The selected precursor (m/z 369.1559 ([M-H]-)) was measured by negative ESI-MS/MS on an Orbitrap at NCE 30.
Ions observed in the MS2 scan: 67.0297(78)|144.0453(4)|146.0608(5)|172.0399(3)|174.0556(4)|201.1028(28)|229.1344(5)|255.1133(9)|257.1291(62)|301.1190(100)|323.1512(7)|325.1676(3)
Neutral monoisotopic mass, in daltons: 370.1641
What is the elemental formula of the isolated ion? C19H21N4O4-
Main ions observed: 301.1190 C16H17N2O4-, 257.1291 C15H17N2O2-, 255.1133 C15H15N2O2-, 201.1028 C12H13N2O-, 67.0297 C3H3N2-
Elemental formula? C19H22N4O4
Sum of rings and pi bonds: 11
Report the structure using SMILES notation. O=C(CCn1ccnc1)Nc1cccc(C(=O)N2CCCCC2C(=O)O)c1
